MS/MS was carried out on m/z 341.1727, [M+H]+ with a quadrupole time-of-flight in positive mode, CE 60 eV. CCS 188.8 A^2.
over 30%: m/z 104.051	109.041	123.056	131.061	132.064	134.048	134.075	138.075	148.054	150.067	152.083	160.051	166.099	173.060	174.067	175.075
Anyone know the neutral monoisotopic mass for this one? 340.1648
Precursor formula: C17H21N6O2+
Annotate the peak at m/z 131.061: C8H7N2+
For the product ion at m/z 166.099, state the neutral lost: C9H9N3O
Which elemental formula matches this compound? C17H20N6O2
Sum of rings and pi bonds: 11
Functional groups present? methoxy, aniline nitrogen, benzene ring, piperazine, imidazole, pyrimidine
In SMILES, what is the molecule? COc1nc(C)cc(N2CCN(c3cccc4[nH]c(=O)[nH]c34)CC2)n1
